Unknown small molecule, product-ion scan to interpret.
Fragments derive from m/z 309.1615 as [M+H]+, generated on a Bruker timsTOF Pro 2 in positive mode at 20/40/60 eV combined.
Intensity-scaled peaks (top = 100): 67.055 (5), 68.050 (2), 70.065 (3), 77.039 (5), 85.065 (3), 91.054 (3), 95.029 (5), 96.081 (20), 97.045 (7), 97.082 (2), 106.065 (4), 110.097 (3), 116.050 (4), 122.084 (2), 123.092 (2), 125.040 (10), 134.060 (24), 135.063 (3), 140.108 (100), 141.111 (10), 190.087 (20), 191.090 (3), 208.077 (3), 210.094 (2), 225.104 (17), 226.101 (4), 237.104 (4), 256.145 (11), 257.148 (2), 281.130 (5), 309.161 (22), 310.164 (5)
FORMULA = C16H21FN2O3
SMILES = O=C(COc1ccccc1F)N1CC(NC2CCOCC2)C1
